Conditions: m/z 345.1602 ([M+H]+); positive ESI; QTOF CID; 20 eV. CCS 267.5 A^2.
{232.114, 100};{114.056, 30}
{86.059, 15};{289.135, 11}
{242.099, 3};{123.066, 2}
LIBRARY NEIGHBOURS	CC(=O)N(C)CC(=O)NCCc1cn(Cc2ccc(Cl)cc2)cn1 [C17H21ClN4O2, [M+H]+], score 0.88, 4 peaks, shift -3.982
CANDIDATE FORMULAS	C19H21FN2O3 (-2.0 ppm), C13H29ClN2O4S (-2.1 ppm), C21H25ClO2 (-4.0 ppm), C10H24N4O9 (-4.1 ppm), C17H18F2N6 (-9.2 ppm); 62 CHNOPSFCl formulas within 10 ppm
FORMULA	C19H21FN2O3
FRAGMENTS	232.114 C14H15FNO+; 114.056 C5H8NO2+; 86.059 C4H8NO+
SMILES	CCC(=O)NCC(=O)Nc1ccc(OCc2cccc(F)c2)cc1C
